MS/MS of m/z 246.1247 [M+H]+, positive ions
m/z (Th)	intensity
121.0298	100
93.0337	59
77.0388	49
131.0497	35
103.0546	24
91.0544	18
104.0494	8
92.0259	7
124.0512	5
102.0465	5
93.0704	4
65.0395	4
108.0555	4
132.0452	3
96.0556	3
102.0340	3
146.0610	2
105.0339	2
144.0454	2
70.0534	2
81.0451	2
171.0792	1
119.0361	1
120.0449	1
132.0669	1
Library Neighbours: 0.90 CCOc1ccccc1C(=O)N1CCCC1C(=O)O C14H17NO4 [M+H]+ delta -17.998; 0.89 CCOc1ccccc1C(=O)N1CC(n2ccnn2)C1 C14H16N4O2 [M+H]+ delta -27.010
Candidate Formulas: C13H15N3O2 (+4.1 ppm), C8H16ClN7 (+7.6 ppm), C10H19N3O2S (-9.7 ppm); 11 CHNOPSFCl formulas within 10 ppm
Formula: C13H15N3O2
Diagnostic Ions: 77.0388 = phenyl
Groups: amide; benzene ring; pyrazole
Smiles: c1ccc(OCC)c(C(=O)Nc2cnn(C)c2)c1
Instrument: Bruker timsTOF Pro 2
Collision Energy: 60 eV
Ccs: 159.2
